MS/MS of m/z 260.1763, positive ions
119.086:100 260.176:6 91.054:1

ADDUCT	[M+H]+
FORMULA	C15H21N3O
GROUPS	benzene ring
SMILES	CCCCc1nnc(NCc2c(C)cccc2C)o1
INSTRUMENT	Bruker timsTOF Pro 2
COLLISION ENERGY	20 eV
CCS	163.4
